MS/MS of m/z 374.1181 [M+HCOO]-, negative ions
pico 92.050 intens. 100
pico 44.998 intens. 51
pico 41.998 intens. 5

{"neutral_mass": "329.1198", "candidate_formulas": "C17H19N3O2S (+0.3 ppm), C9H21ClFN7OS (-0.6 ppm), C16H21ClFNO3 (+1.5 ppm); 27 CHNOPSFCl formulas within 5 ppm", "formula": "C17H19N3O2S", "smiles": "C1(Oc2ccc(C(=O)NCCc3ccncc3)cn2)CCSC1", "instrument": "Orbitrap ID-X", "collision_energy": "60% (normalized)"}
